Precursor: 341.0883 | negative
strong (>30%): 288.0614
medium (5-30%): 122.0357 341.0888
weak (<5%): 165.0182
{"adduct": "[M-H]-", "formula": "C17H15FN4OS", "fragments": "288.0614 C14H11FN3OS-; 165.0182 C9H6FS-; 122.0357 C5H4N3O-", "smiles": "Cc1cc(NC(=O)c2sc3ccc(F)cc3c2C)n(CCC#N)n1", "instrument": "Bruker timsTOF Pro 2", "collision_energy": "20 eV", "ccs": "181.0"}
